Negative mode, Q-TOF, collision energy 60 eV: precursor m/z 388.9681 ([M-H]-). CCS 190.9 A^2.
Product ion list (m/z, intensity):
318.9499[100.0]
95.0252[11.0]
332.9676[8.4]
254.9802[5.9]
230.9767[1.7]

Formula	C16H8Cl2N4O2S
Smiles	n1nc(O)ccc1-c1nc2cc(-c3ccc(Cl)cc3Cl)sc2c(=O)[nH]1
